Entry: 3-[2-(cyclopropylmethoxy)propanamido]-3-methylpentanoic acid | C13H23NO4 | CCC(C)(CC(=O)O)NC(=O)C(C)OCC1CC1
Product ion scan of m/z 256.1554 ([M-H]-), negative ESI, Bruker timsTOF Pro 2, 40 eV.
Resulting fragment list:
Faint (below 5%): 130.0874 [C6H12NO2-]
Moderate (5-30%): 88.0399 [C3H6NO2-]; 69.0342 [C4H5O-]; 71.0501 [C4H7O-]
Intense (above 30% of base peak): 142.0866 [C7H12NO2-]; 70.0293 [C3H4NO-]
